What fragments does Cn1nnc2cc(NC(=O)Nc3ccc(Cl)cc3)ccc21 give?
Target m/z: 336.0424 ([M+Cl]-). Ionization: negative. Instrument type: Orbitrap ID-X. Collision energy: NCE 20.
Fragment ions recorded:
INTENSE | 300.066 / 126.011
MODERATE | 147.067
